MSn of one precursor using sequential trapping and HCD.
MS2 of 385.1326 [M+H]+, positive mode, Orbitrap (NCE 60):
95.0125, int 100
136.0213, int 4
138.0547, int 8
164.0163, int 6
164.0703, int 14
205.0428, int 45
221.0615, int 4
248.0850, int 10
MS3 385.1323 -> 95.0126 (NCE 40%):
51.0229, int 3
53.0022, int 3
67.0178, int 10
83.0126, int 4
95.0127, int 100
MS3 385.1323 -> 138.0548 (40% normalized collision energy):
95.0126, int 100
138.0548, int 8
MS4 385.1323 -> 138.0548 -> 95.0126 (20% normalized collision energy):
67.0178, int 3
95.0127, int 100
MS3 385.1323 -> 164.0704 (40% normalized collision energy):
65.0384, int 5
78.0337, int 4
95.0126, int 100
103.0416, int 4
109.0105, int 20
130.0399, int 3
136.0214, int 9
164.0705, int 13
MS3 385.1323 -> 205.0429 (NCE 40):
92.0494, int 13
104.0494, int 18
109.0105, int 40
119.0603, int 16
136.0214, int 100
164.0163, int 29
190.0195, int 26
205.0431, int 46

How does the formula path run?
C19H21N4O3S+ -(C14H18N4OS)-> C5H3O2+
C19H21N4O3S+ -(C12H13N3OS)-> C7H8NO2+ -(C2H5N)-> C5H3O2+
C19H21N4O3S+ -(C10H11N3OS)-> C9H10NO2+
C19H21N4O3S+ -(C9H12N2O2)-> C10H9N2OS+
Molecular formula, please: C19H20N4O3S. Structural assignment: Cn1c(N2CCN(C(=O)c3ccco3)CC2)nc2sc3c(c2c1=O)CCC3.
